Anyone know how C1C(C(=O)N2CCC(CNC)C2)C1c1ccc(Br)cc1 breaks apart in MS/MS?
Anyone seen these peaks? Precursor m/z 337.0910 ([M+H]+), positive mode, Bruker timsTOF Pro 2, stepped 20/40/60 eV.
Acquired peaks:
84.082 (133), 115.055 (256), 115.124 (262), 116.063 (381), 141.102 (27), 144.058 (880), 222.976 (38), 337.091 (999)
